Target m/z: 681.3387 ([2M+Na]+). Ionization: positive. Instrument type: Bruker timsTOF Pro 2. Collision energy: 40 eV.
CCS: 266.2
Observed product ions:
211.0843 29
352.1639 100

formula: C18H23N3O3
fragments: 352.1639 C18H23N3NaO3+; 211.0843 C11H12N2NaO+
groups: alcohol; urea; benzene ring
name: 1-(4-hydroxycyclohexyl)-3-{[3-(4-methylphenyl)-1,2-oxazol-5-yl]methyl}urea
smiles: Cc1ccc(-c2cc(CNC(=O)NC3CCC(O)CC3)on2)cc1
